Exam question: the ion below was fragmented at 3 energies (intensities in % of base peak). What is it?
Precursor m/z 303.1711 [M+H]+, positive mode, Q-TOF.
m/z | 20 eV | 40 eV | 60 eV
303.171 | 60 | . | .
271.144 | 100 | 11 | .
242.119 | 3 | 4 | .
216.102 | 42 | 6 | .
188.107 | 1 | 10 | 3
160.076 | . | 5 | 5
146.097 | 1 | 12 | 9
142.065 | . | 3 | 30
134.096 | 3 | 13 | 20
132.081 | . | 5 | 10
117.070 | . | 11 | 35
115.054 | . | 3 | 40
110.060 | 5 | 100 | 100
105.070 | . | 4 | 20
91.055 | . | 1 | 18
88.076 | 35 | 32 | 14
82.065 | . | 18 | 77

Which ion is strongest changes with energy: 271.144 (C16H19N2O2+) at the low end, 110.060 (C6H8NO+) at the high end.
Q: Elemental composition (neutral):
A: C17H22N2O3
Q: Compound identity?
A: 1-(2-methoxyethyl)-4-(1,2,3,4-tetrahydroisoquinoline-2-carbonyl)pyrrolidin-2-one
Q: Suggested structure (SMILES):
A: COCCN1CC(C(=O)N2CCc3ccccc3C2)CC1=O
